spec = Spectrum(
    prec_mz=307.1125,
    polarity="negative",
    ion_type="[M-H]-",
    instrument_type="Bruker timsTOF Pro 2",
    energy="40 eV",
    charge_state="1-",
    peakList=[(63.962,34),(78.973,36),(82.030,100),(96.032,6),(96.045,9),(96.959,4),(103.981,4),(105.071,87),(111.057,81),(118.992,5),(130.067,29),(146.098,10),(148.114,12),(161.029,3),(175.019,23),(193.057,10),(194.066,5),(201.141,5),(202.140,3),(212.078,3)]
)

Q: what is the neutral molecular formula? C15H20N2O3S. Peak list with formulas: 130.067 C9H8N-, 105.071 C8H9-, 82.030 C4H4NO-, 78.973 HNO2S-, 63.962 O2S-. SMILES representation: Cc1cc(CS(=O)(=O)NC(C)c2c(C)cccc2C)no1. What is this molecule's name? N-[1-(2,6-dimethylphenyl)ethyl]-1-(5-methyl-1,2-oxazol-3-yl)methanesulfonamide.
